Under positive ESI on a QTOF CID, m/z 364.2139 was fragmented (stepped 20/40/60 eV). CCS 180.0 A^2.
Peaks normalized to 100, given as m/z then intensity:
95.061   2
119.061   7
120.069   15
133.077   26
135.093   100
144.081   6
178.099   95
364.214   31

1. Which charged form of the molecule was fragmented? [M+H]+
2. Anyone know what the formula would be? C21H25N5O
3. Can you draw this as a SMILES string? Cn1ccnc1C(NC(=O)N1CCCn2c(cc3ccccc32)C1)C1CC1
